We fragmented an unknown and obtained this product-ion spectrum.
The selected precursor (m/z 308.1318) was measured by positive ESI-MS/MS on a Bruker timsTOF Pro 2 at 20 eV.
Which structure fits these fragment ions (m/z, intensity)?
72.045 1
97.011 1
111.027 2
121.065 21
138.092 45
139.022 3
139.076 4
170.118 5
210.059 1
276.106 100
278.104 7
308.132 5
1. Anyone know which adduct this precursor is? [M+H]+
2. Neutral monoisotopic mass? 307.1242
3. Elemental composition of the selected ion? C16H22NO3S+
4. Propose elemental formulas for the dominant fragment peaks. 276.106 C15H18NO2S+, 170.118 C9H16NO2+, 139.076 C8H11O2+, 138.092 C8H12NO+, 121.065 C8H9O+
5. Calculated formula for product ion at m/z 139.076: C8H11O2+
6. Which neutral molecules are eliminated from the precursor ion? CH4O (methanol) to 276.106
7. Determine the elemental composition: C16H21NO3S
8. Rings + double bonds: 7
9. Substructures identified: ester, amide, methoxy, thiophene
10. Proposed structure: COC(=O)C1C2CCC(C2)C1NC(=O)CCc1ccsc1
